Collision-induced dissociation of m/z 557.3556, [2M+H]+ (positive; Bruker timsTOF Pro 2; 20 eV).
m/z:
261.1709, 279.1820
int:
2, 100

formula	C14H22N4O2
smiles	Cc1c[nH]nc1C(=O)NC1CCC(=O)NC1C(C)(C)C
